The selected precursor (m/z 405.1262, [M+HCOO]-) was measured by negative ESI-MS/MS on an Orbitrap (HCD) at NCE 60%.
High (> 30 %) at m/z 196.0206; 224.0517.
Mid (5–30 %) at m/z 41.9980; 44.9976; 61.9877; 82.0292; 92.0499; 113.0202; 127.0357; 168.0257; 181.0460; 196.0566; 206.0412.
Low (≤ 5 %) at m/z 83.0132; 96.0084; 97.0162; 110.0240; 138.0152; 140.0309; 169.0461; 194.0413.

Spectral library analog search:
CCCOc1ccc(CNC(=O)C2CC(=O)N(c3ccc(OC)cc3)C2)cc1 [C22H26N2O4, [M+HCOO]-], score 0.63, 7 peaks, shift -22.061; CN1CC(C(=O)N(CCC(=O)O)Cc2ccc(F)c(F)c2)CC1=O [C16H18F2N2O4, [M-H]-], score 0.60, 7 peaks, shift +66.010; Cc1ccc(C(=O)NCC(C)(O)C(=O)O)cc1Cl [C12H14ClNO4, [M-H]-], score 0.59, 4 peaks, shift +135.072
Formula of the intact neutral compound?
C19H18F2N2O3
RDBE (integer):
11
Can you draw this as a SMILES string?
COc1ccc(N2CC(C(=O)NCc3cc(F)cc(F)c3)CC2=O)cc1
Library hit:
N-[(3,5-difluorophenyl)methyl]-1-(4-methoxyphenyl)-5-oxopyrrolidine-3-carboxamide
